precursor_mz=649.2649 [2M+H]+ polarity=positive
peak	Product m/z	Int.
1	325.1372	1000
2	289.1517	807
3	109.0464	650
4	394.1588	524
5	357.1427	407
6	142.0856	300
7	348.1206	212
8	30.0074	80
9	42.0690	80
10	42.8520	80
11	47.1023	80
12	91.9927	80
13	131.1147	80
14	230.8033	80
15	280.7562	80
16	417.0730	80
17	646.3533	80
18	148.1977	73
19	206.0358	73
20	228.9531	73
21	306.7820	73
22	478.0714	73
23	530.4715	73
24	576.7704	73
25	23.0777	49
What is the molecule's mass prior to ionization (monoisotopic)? 324.1285. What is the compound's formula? C16H18F2N2O3. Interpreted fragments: 142.0856 C7H12NO2+. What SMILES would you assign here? Fc1ccc(F)cc1CC(=O)N1CCC(CN2CCOC2=O)C1. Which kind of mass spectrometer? Bruker timsTOF Pro 2. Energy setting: 20/40/60 eV combined. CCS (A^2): 225.2.
